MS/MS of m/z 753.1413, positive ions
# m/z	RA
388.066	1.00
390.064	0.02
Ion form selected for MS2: [2M+Na]+
Elemental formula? C17H19NO4S2
MS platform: Bruker timsTOF Pro 2
Energy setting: 40 eV
CCS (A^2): 262.2
